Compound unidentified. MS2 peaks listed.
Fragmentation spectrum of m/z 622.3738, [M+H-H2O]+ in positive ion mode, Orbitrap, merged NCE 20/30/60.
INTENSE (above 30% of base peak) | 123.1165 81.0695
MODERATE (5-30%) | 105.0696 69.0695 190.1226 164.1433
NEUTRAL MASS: 639.3771
PRECURSOR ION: C37H52NO7+
DIAGNOSTIC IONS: 69.0695 = prenyl cation
FORMULA: C37H53NO8
RDBE: 12
GROUPS: lactone, alcohol
NAME: Moxidectin
SMILES: CON=C1CC2(CC3CC(CC=C(C)CC(C)C=CC=C4COC5C(O)C(C)=CC(C(=O)O3)C45O)O2)OC(C(C)=CC(C)C)C1C
